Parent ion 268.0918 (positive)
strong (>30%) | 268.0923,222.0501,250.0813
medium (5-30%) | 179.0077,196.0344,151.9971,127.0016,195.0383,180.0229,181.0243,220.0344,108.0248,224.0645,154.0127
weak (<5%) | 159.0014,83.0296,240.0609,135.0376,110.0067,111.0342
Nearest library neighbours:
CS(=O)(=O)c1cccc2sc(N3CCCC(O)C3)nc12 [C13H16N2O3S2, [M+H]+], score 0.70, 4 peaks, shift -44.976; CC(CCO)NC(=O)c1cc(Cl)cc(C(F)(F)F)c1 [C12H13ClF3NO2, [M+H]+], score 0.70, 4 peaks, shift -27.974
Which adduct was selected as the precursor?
[M+H]+
Composition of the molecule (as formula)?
C12H14FN3OS
Which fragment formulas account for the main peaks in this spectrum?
250.0813 C12H13FN3S+, 224.0645 C10H11FN3S+, 222.0501 C10H9FN3S+, 220.0344 C10H7FN3S+, 196.0344 C8H7FN3S+, 181.0243 C8H6FN2S+, 179.0077 C8H4FN2S+, 159.0014 C8H3N2S+
Total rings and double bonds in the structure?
7
Identify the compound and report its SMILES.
CCN(CCO)c1ncc(F)c(-c2ccsc2)n1
Compound:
2-{ethyl[5-fluoro-4-(thiophen-3-yl)pyrimidin-2-yl]amino}ethan-1-ol
Instrument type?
Bruker timsTOF Pro 2
Collision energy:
20/40/60 eV combined
Collision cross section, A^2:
156.5
